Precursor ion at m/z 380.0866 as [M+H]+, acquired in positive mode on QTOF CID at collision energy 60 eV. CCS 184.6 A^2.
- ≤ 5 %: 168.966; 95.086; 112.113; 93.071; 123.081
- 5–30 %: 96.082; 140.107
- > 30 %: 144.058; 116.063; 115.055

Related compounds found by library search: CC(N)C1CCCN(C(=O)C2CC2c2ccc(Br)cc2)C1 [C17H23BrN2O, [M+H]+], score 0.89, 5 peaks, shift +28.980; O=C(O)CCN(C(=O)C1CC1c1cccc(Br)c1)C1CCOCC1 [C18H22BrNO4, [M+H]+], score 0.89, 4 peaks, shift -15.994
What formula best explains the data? C18H22BrNO3
Q: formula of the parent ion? C18H23BrNO3+
Determine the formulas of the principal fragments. 144.058 C10H8O+; 140.107 C8H14NO+; 116.063 C9H8+; 115.055 C9H7+; 96.082 C6H10N+
SMILES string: O=C(O)CCC1CCCN(C(=O)C2CC2c2cccc(Br)c2)C1
Compound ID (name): 3-{1-[2-(3-bromophenyl)cyclopropanecarbonyl]piperidin-3-yl}propanoic acid
